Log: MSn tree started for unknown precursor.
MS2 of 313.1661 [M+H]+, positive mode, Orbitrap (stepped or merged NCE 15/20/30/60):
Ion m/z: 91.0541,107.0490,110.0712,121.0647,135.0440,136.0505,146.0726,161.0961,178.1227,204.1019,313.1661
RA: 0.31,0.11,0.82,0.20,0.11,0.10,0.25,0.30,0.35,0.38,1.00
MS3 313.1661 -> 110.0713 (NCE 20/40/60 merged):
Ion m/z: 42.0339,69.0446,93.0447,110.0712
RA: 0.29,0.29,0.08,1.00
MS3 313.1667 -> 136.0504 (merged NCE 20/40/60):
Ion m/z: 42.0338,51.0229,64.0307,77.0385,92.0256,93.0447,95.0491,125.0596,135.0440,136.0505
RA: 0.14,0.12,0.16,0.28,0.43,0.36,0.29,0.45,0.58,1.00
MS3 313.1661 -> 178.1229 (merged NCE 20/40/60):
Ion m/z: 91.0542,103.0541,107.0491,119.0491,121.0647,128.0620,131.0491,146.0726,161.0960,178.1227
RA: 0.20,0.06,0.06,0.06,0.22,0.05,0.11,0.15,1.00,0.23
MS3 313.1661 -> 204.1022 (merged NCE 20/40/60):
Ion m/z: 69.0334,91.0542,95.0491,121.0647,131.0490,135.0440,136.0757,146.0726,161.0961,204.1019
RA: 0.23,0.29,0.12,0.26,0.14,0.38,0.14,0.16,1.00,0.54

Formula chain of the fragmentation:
C17H21N4O2+ -(C12H13NO2)-> C5H8N3+
C17H21N4O2+ -(C11H15NO)-> C6H6N3O+
C17H21N4O2+ -(C6H5N3O)-> C11H16NO+
C17H21N4O2+ -(C5H7N3)-> C12H14NO2+
Formula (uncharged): C17H20N4O2. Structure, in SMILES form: COc1ccc(C2CCCN2C(=O)Nc2ccnc(C)n2)cc1.
